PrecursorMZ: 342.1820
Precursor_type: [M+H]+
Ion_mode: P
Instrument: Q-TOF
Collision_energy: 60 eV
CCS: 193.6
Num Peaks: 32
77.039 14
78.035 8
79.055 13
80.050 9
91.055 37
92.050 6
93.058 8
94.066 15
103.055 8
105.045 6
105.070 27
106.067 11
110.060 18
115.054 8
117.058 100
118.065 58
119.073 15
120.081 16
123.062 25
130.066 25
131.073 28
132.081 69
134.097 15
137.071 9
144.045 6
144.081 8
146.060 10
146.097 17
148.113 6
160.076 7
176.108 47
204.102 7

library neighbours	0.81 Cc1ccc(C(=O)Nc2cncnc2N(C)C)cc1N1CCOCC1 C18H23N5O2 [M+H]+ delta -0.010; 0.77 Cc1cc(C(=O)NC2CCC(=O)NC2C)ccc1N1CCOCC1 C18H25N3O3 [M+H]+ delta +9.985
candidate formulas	C19H23N3O3 (+2.3 ppm), C9H24FN9O2S (-3.1 ppm), C14H32ClN3S2 (+6.2 ppm), C12H28FN5OS2 (+8.2 ppm), C12H28N3O6P (+9.2 ppm); 41 CHNOPSFCl formulas within 10 ppm
formula	C19H23N3O3
fragments	132.081 C9H10N+, 118.065 C8H8N+, 117.058 C8H7N+
smiles	COc1cc(CNC(=O)c2ccc(C)c(N3CCOCC3)c2)ccn1
